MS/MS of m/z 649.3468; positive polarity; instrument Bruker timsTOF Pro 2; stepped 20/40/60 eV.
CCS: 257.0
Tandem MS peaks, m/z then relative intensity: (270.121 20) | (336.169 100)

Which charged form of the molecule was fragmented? [2M+Na]+. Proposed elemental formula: C18H23N3O2. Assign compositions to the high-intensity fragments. 336.169 C18H23N3NaO2+, 270.121 C13H17N3NaO2+. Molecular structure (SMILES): C1C2C=CC1C1CN(C(=O)Nc3cc(C)cnc3OCC)CC21.
